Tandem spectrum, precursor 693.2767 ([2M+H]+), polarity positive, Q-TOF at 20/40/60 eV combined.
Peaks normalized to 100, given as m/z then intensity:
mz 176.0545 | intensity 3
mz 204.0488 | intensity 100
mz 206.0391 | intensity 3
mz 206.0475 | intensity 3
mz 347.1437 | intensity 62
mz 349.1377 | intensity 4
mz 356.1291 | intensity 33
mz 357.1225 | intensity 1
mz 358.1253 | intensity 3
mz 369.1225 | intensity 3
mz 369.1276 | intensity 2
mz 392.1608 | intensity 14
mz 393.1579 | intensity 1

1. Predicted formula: C18H22N2O3S
2. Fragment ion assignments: 204.0488 C11H10NOS+
3. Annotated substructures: ester; amide; methoxy; piperidine; thiophene
4. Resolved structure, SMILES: COC(=O)C1CCN(C(=O)c2c(-n3cccc3)sc(C)c2C)CC1
